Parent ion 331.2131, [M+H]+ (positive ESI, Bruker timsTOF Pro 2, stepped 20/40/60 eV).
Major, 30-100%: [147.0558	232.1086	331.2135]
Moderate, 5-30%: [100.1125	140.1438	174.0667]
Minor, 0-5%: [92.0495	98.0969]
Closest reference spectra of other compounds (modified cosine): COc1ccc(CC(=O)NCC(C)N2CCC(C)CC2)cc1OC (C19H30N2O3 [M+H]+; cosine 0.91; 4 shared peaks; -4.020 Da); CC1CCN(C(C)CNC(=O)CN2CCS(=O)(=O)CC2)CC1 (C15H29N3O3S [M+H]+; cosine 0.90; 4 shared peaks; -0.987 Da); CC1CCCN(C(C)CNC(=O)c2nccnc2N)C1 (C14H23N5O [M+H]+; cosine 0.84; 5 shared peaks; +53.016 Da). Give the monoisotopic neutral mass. 330.2056. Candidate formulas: C10H28ClFN8O (-0.1 ppm), C18H26N4O2 (+0.7 ppm), C16H31N2O3P (-4.3 ppm), C13H26F4N4O (+4.7 ppm), C10H27FN6O5 (+9.5 ppm); 20 CHNOPSFCl formulas within 10 ppm. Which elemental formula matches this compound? C18H26N4O2. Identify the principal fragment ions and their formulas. 232.1086 C12H14N3O2+, 174.0667 C9H8N3O+, 147.0558 C8H7N2O+, 140.1438 C9H18N+, 100.1125 C6H14N+. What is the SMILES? CC(CN1CCC(C)CC1)NC(=O)Cc1ccc2[nH]c(=O)[nH]c2c1. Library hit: N-[1-(4-methylpiperidin-1-yl)propan-2-yl]-2-(2-oxo-2,3-dihydro-1H-1,3-benzodiazol-5-yl)acetamide.
